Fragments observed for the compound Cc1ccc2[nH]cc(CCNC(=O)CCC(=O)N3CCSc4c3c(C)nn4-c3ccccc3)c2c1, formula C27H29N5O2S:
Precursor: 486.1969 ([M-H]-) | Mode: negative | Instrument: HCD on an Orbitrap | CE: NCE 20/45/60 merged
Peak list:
big peaks (over 30%) | 230.076 [C12H12N3S-]
mid-size peaks (5 to 30%) | 57.975	98.024 [C4H4NO2-]	131.061 [C8H7N2-]	255.113 [C15H15N2O2-]	486.196 [C27H28N5O2S-]
small peaks (up to 5%) | 56.980 [C2HS-]	143.061	172.088 [C10H10N3-]	204.060 [C10H10N3S-]
